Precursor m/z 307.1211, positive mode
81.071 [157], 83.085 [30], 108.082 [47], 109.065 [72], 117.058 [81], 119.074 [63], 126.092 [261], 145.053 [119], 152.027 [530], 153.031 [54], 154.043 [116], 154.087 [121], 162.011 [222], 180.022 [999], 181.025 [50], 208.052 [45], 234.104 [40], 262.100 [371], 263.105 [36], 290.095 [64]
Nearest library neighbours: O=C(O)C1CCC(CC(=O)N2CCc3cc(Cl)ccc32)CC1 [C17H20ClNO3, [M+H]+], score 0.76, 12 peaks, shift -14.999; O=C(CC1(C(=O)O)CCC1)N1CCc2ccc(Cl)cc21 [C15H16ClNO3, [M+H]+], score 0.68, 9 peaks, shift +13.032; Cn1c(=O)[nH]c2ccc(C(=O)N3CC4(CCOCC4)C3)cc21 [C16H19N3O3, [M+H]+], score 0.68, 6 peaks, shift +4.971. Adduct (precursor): [M+H]+. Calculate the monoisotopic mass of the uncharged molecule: 306.1135. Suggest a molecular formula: C16H19ClN2O2. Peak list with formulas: 262.100 C15H17ClNO+, 180.022 C9H7ClNO+, 162.011 C9H5ClN+, 152.027 C8H7ClN+, 126.092 C7H12NO+. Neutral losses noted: CH3NO (formamide (or NH3 + CO)) to 262.100. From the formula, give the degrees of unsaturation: 8. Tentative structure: NC(=O)C1CCCC(C(=O)N2CCc3cc(Cl)ccc32)C1. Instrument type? Bruker timsTOF Pro 2. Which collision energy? 40 eV. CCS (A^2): 171.7.
